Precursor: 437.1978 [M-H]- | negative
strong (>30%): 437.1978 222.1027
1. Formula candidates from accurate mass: C11H32ClFN10O3S (-0.3 ppm), C27H26N4O2 (-1.1 ppm), C16H28F6N4O3 (-3.4 ppm), C18H34N2O8S (+3.4 ppm), C23H35Cl2F3 (-3.9 ppm); 73 CHNOPSFCl formulas within 5 ppm
2. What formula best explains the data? C27H26N4O2
3. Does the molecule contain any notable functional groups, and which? amide; methoxy; benzene ring; indole; imidazole
4. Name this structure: N-[1H-benzimidazol-2-yl(phenyl)methyl]-2-[1-(2-methoxyethyl)-1H-indol-3-yl]acetamide
5. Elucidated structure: COCCn1cc(CC(=O)NC(c2ccccc2)c2nc3ccccc3[nH]2)c2ccccc21
6. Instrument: Orbitrap ID-X
7. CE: NCE 20%
